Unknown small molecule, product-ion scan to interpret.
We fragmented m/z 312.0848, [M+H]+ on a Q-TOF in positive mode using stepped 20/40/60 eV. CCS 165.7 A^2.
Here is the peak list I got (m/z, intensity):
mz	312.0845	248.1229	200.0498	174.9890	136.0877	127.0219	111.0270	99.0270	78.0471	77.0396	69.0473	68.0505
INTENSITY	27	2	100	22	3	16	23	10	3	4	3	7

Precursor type [M+H]+; M(neutral) = 312.0848 - 1.0073 = 311.0775 Da.
10 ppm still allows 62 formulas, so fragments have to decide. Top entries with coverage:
C10H18FN3O3S2 +0.5 ppm, 98%
C9H17N3O7S -3.8 ppm, 98%
C13H17N3O2S2 +4.2 ppm, 98%
Equal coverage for C13H17N3O2S2 and C9H17N3O7S in the MS/MS; the formula we report is C13H17N3O2S2 (+4.2 ppm, RDBE 7).
Proposed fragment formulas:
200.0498 C7H10N3O2S+, loss of C6H8S
174.9890 C6H7O2S2+, loss of C7H11N3
111.0270 C6H7S+, loss of C7H11N3O2S
99.0270 C5H7S+, loss of C8H11N3O2S
68.0505 C4H6N+, loss of C9H12N2O2S2
It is 1-{1-[(3,5-dimethylthiophen-2-yl)sulfonyl]pyrrolidin-3-yl}-1H-pyrazole, C13H17N3O2S2; SMILES string Cc1cc(C)c(S(=O)(=O)N2CCC(n3cccn3)C2)s1.
